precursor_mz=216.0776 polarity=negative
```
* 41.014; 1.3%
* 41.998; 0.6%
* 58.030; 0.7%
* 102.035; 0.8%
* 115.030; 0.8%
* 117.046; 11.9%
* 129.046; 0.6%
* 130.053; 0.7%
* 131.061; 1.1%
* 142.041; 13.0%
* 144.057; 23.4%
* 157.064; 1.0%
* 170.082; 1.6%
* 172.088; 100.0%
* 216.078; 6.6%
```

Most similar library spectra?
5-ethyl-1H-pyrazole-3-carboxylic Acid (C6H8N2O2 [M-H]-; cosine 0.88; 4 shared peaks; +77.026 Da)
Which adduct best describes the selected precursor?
[M-H]-
Formula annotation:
C11H11N3O2
What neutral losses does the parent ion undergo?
CO2 (carbon dioxide) to 172.088
Proposed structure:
CCNc1ncnc2cc(C(=O)O)ccc12
Which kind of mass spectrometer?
Orbitrap ID-X, MSn scans merged into one pseudo-MS2
Energy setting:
merged NCE 20/30/40/60
